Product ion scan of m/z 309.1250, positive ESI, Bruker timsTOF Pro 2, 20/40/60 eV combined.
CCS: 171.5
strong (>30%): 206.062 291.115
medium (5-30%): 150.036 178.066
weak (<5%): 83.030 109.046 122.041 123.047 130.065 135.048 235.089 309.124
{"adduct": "[M+H]+", "formula": "C15H17FN2O4", "smiles": "c1cc(N2CCCC2=O)cc(C(=O)NCC(C)C(=O)O)c1F", "name": "3-{[2-fluoro-5-(2-oxopyrrolidin-1-yl)phenyl]formamido}-2-methylpropanoic acid"}
